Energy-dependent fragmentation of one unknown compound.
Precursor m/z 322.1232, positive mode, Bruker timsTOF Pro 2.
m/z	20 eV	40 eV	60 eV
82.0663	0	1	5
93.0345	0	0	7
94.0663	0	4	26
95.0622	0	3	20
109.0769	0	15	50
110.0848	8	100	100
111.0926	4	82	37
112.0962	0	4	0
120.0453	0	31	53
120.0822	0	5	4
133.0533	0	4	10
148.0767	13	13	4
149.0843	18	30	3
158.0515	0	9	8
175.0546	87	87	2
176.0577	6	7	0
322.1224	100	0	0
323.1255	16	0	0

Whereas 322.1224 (C15H20N3O3S+) is the most intense fragment under gentle conditions, 110.0848 (C6H10N2+) prevails under harsh ones.
Which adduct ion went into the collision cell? [M+H]+
Elemental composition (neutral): C15H19N3O3S
Substance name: 2-methyl-4-[(1,3,5-trimethyl-1H-pyrazol-4-yl)sulfonyl]-3,4-dihydro-2H-1,4-benzoxazine
Which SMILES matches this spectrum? Cc1nn(C)c(C)c1S(=O)(=O)N1CC(C)Oc2ccccc21
